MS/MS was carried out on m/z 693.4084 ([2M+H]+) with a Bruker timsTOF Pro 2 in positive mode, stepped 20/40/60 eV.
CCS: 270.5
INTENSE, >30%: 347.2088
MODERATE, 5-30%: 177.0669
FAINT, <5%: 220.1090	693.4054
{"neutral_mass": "346.2005", "formula": "C18H26N4O3", "fragments": "347.2088 C18H27N4O3+; 177.0669 C9H9N2O2+", "smiles": "NC(=O)NCc1ccc(C(=O)N2CCN(C3CCOCC3)CC2)cc1"}
